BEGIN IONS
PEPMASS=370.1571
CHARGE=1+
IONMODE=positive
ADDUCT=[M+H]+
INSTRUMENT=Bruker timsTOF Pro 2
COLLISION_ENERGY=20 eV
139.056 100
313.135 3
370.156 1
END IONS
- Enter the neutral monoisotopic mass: 369.1489
- Molecular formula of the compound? C20H20FN3O3
- Top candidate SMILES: c1c(OC)c(C(=O)N(C)Cc2ccc(OC)c(F)c2)nn1-c1ccccc1
